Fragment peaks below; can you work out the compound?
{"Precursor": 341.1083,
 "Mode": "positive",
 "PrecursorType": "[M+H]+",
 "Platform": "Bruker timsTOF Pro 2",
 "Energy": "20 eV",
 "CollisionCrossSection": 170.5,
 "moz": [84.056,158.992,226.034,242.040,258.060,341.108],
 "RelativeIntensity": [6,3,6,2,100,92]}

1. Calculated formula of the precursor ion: C14H18FN4O3S+
2. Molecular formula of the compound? C14H17FN4O3S
3. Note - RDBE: 8
4. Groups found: methoxy, sulfonamide, benzene ring, pyrrolidine, aryl fluoride
5. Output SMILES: COC1CC(c2nncn2C)N(S(=O)(=O)c2ccc(F)cc2)C1
